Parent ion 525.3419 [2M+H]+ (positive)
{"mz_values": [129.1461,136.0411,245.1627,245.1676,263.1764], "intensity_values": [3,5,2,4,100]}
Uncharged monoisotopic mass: 262.1681. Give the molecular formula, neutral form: C15H22N2O2. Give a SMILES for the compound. CCC1CCCCCN1C(=O)c1cncc(C)c1O. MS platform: Bruker timsTOF Pro 2. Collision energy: 40 eV. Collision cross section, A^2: 228.1.
